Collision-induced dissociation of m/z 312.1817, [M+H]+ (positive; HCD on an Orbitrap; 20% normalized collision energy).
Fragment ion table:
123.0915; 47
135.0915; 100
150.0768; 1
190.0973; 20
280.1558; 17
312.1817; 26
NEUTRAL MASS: 311.1746
PRECURSOR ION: C17H22N5O+
FRAGMENTS: 280.1558 C16H18N5+; 190.0973 C10H12N3O+; 135.0915 C8H11N2+; 123.0915 C7H11N2+
FORMULA: C17H21N5O
SMILES: CN(C)c1ncccc1CNC(=O)c1ncnc2c1CCCC2
